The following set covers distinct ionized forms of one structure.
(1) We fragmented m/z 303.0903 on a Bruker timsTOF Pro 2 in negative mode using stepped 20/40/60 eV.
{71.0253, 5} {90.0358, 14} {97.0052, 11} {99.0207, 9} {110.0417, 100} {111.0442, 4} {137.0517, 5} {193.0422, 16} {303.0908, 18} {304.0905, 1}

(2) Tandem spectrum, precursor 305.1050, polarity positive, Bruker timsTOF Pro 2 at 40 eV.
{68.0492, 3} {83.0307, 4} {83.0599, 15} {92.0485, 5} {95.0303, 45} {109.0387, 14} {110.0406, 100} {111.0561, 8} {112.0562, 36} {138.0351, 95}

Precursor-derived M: 304.0976 from 303.0903 as [M-H]-, 304.0977 from 305.1050 as [M+H]+.
Formula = C14H13FN4O3
Fragments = from the [M+H]+ precursor, 138.0351 C7H5FNO+, 112.0562 C6H7FN+, 110.0406 C6H5FN+, 95.0303 C6H4F+, 83.0599 C4H7N2+
Smiles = O=C(NCc1nc(C2CC2)no1)C(=O)Nc1cccc(F)c1
Name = N-[(3-cyclopropyl-1,2,4-oxadiazol-5-yl)methyl]-N'-(3-fluorophenyl)ethanediamide
